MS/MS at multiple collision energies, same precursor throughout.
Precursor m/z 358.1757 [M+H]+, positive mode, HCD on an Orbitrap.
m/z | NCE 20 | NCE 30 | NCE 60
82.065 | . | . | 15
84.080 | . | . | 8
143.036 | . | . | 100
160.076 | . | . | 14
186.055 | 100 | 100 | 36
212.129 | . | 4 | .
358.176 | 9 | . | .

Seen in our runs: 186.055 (C11H8NO2+) tops the low-energy scan, 143.036 (C9H5NO+) tops the high-energy scan.
- Label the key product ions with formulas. 186.055 C11H8NO2+; 160.076 C10H10NO+; 143.036 C9H5NO+; 82.065 C5H8N+
- Formula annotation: C19H23N3O4
- Inferred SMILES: CCOC(=O)N1CCC(NC(=O)c2c(OC)cnc3ccccc23)CC1
